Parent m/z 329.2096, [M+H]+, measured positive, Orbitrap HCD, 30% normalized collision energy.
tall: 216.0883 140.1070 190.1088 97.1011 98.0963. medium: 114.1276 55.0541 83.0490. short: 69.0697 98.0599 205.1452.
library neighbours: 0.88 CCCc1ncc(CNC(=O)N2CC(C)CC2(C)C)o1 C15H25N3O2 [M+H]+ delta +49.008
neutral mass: 328.2012
candidate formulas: C16H28F4O2 (-0.7 ppm), C11H26F2N6O3 (-3.4 ppm), C17H24N6O (+3.5 ppm), C19H30F2S (-4.0 ppm), C17H32N2S2 (+5.0 ppm); 13 CHNOPSFCl formulas within 5 ppm
formula: C17H24N6O
precursor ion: C17H25N6O+
fragments: 216.0883 C10H10N5O+, 190.1088 C9H12N5+, 140.1070 C8H14NO+
rdbe: 9
smiles: c1(-n2nccc2NC(=O)N2CC(C)CC2(C)C)nc(C)cc(C)n1
